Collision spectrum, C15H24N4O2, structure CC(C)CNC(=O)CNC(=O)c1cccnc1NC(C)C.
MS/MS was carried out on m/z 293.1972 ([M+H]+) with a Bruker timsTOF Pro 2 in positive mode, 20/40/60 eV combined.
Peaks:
HIGH, 30-100%: [121.040 [C6H5N2O+] 145.076 [C9H9N2+] 163.087 [C9H11N2O+] 192.114 [C10H14N3O+] 293.198 [C15H25N4O2+]]
MID, 5-30%: [93.045 [C5H5N2+] 104.049 [C7H6N+] 123.055 [C6H7N2O+] 150.066 [C7H8N3O+] 178.062 [C8H8N3O2+] 220.109 [C11H14N3O2+]]
LOW, 0-5%: [78.034 [C5H4N+] 103.029 [C6H3N2+] 118.065 [C8H8N+] 144.068 [C9H8N2+] 251.151 [C12H19N4O2+]]
